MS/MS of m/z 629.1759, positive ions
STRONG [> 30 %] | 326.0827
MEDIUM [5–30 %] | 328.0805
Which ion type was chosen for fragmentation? [2M+Na]+. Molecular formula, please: C16H17NO3S. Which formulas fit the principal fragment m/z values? 326.0827 C16H17NNaO3S+. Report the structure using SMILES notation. Cc1cc(C)c(C(=O)NCC(C(=O)O)c2ccccc2)s1. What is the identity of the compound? 3-[(3,5-dimethylthiophen-2-yl)formamido]-2-phenylpropanoic acid. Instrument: Bruker timsTOF Pro 2. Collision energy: 40 eV. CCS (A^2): 250.0.
